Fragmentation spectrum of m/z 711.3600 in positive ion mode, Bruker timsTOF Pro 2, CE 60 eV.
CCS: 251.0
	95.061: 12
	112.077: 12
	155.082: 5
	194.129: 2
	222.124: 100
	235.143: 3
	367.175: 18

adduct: [2M+Na]+
formula: C18H24N4O3
smiles: CC1OCCN(Cc2noc3c2CCCC3)C1c1nc(C2CC2)no1
